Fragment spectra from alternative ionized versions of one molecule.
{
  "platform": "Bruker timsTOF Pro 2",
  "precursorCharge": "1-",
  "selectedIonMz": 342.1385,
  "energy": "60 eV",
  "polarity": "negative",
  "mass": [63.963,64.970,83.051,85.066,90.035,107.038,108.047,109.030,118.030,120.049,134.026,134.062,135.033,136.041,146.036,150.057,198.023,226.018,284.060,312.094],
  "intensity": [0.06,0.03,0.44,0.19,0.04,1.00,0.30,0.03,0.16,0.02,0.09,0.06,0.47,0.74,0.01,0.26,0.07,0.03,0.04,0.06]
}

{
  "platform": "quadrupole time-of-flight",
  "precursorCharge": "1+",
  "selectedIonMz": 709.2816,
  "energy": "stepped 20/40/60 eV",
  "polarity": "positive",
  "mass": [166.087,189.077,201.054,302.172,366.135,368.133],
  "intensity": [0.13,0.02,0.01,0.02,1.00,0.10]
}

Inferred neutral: 343.1458 from 342.1385 as [M-H]-; 343.1462 from 709.2816 as [2M+Na]+
Best-fit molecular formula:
C16H25NO5S
Assigned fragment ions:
from the [M-H]- precursor, 312.094 C14H18NO5S-, 198.023 C8H8NO3S-, 150.057 C8H8NO2-, 85.066 C5H9O-, 83.051 C5H7O-
Top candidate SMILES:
COc1cc(C)c(NS(=O)(=O)CCOCC2CCC2)cc1OC
